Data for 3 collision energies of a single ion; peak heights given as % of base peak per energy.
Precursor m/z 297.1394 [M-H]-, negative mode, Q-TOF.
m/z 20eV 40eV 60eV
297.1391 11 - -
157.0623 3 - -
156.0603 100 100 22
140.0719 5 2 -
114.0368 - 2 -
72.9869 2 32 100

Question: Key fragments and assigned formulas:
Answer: 156.0603 C6H10N3S-
Question: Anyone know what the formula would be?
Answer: C13H22N4O2S
Question: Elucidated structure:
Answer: CCCCc1nnc(NC(=O)NC2(CO)CCCC2)s1
